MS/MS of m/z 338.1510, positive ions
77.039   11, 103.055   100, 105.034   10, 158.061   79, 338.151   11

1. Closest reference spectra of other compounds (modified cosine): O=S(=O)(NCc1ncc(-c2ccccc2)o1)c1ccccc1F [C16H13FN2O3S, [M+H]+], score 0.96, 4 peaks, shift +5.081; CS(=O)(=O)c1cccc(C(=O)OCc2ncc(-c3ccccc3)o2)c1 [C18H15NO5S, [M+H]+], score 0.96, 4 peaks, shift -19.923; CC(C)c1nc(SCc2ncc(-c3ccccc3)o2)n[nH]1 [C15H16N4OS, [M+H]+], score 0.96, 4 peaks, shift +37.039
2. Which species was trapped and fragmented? [M+H]+
3. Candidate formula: C19H19N3O3
4. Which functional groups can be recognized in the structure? ester; methoxy; benzene ring; pyrazole
5. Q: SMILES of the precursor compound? COC(=O)C1CCCc2c1cnn2Cc1ncc(-c2ccccc2)o1
6. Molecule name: methyl 1-[(5-phenyl-1,3-oxazol-2-yl)methyl]-4,5,6,7-tetrahydro-1H-indazole-4-carboxylate
7. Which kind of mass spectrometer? Bruker timsTOF Pro 2
8. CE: stepped 20/40/60 eV
9. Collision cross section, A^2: 186.2
